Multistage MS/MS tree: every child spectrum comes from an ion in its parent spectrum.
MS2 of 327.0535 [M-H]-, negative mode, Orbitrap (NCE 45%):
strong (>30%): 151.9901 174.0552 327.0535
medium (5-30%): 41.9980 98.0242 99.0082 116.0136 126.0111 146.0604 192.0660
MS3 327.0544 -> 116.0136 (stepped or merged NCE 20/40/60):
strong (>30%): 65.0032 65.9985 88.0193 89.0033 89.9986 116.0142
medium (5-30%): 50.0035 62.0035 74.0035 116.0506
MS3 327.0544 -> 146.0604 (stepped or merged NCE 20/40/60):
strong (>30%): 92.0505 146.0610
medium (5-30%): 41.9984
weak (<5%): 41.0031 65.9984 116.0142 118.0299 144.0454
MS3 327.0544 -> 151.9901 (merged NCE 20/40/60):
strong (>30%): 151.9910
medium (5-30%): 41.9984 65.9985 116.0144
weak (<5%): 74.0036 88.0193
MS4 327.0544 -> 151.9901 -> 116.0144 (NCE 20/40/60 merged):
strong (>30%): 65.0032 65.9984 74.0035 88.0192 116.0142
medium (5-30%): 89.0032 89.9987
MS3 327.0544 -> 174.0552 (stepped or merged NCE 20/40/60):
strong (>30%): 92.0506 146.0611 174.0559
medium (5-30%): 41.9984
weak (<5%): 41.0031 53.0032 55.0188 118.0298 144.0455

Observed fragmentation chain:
C17H12ClN2O3- -(C10H10ClNO2)-> C7H2NO-
C17H12ClN2O3- -(C8H4ClNO2)-> C9H8NO-
C17H12ClN2O3- -(C10H9NO2)-> C7H3ClNO- -(ClH)-> C7H2NO-
C17H12ClN2O3- -(C7H4ClNO)-> C10H8NO2-
{"formula": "C17H13ClN2O3", "smiles": "O=C(Nc1ccc(Cl)cc1)c1ccc(N2C(=O)CCC2=O)cc1", "name": "N-(4-chlorophenyl)-4-(2,5-dioxopyrrolidin-1-yl)benzamide"}
